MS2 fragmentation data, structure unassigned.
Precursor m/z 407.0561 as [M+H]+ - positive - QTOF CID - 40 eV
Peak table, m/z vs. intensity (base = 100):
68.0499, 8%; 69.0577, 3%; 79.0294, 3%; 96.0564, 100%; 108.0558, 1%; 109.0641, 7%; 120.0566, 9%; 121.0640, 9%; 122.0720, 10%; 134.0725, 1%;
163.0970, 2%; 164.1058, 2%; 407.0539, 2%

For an [M+H]+ ion, the uncharged species has mass 407.0561 - 1.0073 = 406.0488 Da.
Note: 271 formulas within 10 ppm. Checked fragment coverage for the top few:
C18H16ClFN4S2 -0.2 ppm, 100%
C19H16Cl2N2O4 +0.3 ppm, 100%
C13H13F2N4O7P -0.4 ppm, 100%
C18H16ClN2O5P +0.7 ppm, 100%
C15H14ClF3N4O2S +2.5 ppm, 100%
Peak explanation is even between C15H14ClF3N4O2S and C19H16Cl2N2O4. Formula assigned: C15H14ClF3N4O2S (+2.5 ppm, RDBE 9).
Fragment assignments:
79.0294 C4H3N2+, loss of C11H12ClF3N2O2S
69.0577 C4H7N+, loss of C11H8ClF3N3O2S
68.0499 C4H6N+, loss of C11H9ClF3N3O2S
Best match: O=S(=O)(c1ccc(Cl)cc1C(F)(F)F)N1CCN(c2ncccn2)CC1 [C15H14ClF3N4O2S]
